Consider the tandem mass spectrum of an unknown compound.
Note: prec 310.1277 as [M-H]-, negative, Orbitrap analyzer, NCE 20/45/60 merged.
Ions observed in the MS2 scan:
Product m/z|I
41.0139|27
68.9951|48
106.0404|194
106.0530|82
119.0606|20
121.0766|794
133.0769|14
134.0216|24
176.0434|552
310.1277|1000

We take [M-H]-, so the intact neutral weighs 310.1277 + 1.0073 = 311.1350 Da.
11 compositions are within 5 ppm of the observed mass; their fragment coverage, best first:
C14H16F3N5 -2.6 ppm, 100%
C9H22N5O5P -2.8 ppm, 84%
C9H22FN7S2 -4.0 ppm, 83%
C11H17N7O4 +2.5 ppm, 66%
In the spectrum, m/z 68.9951 is attributed to CF3- from C14H16F3N5, which C9H22N5O5P cannot reproduce.
Result: C14H16F3N5 explains the most MS/MS signal at -2.6 ppm, RDBE 8.
Here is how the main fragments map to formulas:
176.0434 C6H5F3N3-, loss of C8H10N2
121.0766 C7H9N2-, loss of C7H6F3N3
106.0404 C5H4N3-, loss of C9H11F3N2
68.9951 CF3-, loss of C13H15N5
Give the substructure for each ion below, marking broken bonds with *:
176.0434 *N(*)c1nc(C)cc(C(F)(F)F)n1
68.9951 *C(F)(F)F
Solution: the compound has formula C14H16F3N5 and SMILES Cc1cc(C(F)(F)F)nc(N2CCC(c3ncc[nH]3)CC2)n1.
